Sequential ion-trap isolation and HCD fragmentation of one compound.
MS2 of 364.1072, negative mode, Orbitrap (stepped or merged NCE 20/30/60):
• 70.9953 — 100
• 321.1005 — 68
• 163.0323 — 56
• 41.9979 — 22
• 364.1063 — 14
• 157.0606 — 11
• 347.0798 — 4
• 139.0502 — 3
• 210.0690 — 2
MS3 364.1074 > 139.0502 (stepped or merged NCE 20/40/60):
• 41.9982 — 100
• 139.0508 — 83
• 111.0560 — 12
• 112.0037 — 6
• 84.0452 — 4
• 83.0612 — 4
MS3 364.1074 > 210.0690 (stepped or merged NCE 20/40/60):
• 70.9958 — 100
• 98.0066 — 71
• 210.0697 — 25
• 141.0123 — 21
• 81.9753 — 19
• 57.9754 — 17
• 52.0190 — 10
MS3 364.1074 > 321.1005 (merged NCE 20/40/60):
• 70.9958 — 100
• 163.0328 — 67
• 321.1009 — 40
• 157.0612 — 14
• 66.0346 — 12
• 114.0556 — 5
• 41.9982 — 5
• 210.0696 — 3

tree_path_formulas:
C15H18N5O4S- -(CHNO)-> C14H17N4O3S-
Question: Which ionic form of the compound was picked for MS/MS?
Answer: [M-H]-
Question: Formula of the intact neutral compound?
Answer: C15H19N5O4S
Question: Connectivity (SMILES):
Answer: Cc1nc(-n2cccc2)sc1C(=O)NC(CCCNC(N)=O)C(=O)O
Question: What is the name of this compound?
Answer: EiM08-09953
